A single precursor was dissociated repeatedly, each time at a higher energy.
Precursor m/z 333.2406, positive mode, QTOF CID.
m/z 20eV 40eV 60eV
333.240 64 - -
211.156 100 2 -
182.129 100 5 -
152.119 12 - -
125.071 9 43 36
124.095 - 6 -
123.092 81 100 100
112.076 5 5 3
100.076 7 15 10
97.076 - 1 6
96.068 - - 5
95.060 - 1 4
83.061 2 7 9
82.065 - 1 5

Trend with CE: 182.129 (C9H16N3O+) dominant early, 123.092 (C7H11N2+) dominant late.
Q: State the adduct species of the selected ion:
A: [M+H]+
Q: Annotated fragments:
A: 211.156 C10H19N4O+; 182.129 C9H16N3O+; 152.119 C8H14N3+; 125.071 C6H9N2O+; 123.092 C7H11N2+; 100.076 C5H10NO+
Q: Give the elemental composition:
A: C17H28N6O
Q: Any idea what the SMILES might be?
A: Cc1cc(C(C)NCC2OCCN(C)C2c2cncn2C)nn1C
